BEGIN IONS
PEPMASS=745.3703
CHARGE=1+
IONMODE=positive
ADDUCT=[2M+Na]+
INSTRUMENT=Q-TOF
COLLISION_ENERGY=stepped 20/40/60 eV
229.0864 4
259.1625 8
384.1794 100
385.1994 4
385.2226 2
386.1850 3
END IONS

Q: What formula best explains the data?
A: C20H27NO5
Q: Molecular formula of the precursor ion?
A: C40H54N2NaO10+
Q: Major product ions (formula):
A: 229.0864 C14H13O3+
Q: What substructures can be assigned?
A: carboxylic acid, amide, benzene ring
Q: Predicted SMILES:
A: O=C(O)CCN(C(=O)c1ccc(OC2CCCC2)cc1)C1CCOCC1
